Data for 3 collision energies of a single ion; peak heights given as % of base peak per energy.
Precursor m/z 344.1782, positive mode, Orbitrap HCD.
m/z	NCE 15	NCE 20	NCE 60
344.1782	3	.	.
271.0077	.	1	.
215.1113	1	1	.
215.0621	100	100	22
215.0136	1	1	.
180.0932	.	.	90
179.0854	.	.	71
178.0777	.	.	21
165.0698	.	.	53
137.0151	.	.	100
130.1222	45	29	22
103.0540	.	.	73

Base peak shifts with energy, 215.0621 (C14H12Cl+) first, then 137.0151 (C8H6Cl+) at the top of the ramp.
{"adduct": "[M+H]+", "fragments": "215.0621 C14H12Cl+, 180.0932 C14H12+, 179.0854 C14H11+, 178.0777 C14H10+, 165.0698 C13H9+, 137.0151 C8H6Cl+, 130.1222 C7H16NO+, 103.0540 C8H7+", "formula": "C21H26ClNO", "smiles": "CN1CCCC1CCOC(C)(c1ccccc1)c1ccc(Cl)cc1", "name": "clemastine"}
